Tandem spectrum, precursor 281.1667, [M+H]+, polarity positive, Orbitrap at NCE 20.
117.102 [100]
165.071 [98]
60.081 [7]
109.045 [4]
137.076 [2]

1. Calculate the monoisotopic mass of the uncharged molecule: 280.1587
2. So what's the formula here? C15H21FN2O2
3. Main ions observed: 165.071 C10H10FO+; 117.102 C5H13N2O+; 109.045 C7H6F+; 60.081 C3H10N+
4. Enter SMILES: CC(C)NC(=O)CNC1CCCOc2ccc(F)cc21
